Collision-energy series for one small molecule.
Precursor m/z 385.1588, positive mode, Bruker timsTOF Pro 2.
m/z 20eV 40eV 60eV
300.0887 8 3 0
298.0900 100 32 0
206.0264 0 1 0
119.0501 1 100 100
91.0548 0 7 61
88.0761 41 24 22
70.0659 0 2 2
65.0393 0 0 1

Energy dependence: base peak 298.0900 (C17H16NO2S+) at low CE -> 119.0501 (C8H7O+) at high CE.
adduct	[M+H]+
fragments	298.0900 C17H16NO2S+; 119.0501 C8H7O+; 91.0548 C7H7+; 88.0761 C4H10NO+
formula	C21H24N2O3S
smiles	N(C(=O)c1ccc(C)cc1)c1sc2c(c1C(=O)N1CCOCC1)CCCC2
